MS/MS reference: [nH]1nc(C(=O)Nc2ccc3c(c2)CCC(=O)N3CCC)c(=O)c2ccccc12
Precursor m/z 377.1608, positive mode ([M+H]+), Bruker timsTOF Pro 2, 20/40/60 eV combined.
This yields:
```
89.0392 52
90.0343 160
117.0452 127
118.0657 52
130.0660 33
131.0733 46
145.0402 568
162.0795 67
163.0871 114
173.0351 284
205.1341 383
317.1042 125
335.1141 65
359.1510 629
377.1618 999
```
